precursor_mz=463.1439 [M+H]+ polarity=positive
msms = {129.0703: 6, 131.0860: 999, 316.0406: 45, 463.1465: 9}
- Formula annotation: C24H22N4O4S
- Functional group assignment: amide; aniline nitrogen; sulfonamide; benzene ring; imidazole
- Structure, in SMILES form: O=C(NCc1ccc2c(c1)CCC2)c1ccc(NS(=O)(=O)c2ccc3[nH]c(=O)[nH]c3c2)cc1
- MS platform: Orbitrap ID-X
- Which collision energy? 15% (normalized)
